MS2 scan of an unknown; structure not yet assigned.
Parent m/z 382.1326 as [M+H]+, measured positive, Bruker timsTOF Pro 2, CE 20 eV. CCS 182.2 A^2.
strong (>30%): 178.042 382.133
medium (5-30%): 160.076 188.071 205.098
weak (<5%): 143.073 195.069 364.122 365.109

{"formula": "C21H20ClN3O2", "smiles": "CN1C(=O)CC(C(=O)NCCc2c[nH]c3cc(Cl)ccc23)c2ccccc21"}
